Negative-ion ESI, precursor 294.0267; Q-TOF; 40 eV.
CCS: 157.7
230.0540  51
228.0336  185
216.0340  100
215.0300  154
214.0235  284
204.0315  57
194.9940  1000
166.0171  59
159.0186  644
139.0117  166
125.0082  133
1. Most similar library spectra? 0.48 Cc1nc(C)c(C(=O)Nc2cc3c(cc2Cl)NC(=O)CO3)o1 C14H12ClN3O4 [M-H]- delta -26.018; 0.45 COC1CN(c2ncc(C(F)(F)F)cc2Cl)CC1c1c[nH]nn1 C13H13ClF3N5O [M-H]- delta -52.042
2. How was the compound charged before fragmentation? [M-H]-
3. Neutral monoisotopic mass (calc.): 295.0335
4. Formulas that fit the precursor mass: C10H9ClF3N3O2 (+1.5 ppm), C8H13F4NO2S2 (+5.4 ppm), C6H16ClFN3O3PS (+5.8 ppm); 51 CHNOPSFCl formulas within 10 ppm
5. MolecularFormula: C10H9ClF3N3O2
6. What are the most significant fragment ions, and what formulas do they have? 228.0336 C9H8ClFN3O-, 194.9940 C6H3ClF3N2-, 139.0117 C6HF2N2-
7. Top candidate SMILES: NC(=O)C1(O)CN(c2ncc(C(F)(F)F)cc2Cl)C1
